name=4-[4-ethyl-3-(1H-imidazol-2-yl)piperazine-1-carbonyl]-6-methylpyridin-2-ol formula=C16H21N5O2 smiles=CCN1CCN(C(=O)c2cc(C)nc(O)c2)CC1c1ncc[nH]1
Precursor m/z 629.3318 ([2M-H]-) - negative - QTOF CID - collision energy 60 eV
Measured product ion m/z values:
High: m/z 214.062 [C11H8N3O2-]	314.164 [C16H20N5O2-]
Mid: m/z 246.124 [C13H16N3O2-]	200.083 [C11H10N3O-]
Low: m/z 67.031 [C3H3N2-]	226.087	185.062	227.060
